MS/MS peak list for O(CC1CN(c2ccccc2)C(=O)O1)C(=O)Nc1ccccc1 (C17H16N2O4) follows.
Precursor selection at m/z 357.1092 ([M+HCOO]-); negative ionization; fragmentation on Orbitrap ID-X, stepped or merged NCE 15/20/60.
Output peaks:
m=41.0027 h=4 "C2HO-"
m=43.0184 h=5 "C2H3O-"
m=44.9976 h=6 "CHO2-"
m=106.0655 h=11 "C7H8N-"
m=118.0656 h=48 "C8H8N-"
m=148.0763 h=15 "C9H10NO-"
m=223.1235 h=100 "C15H15N2-"
m=267.1130 h=14 "C16H15N2O2-"
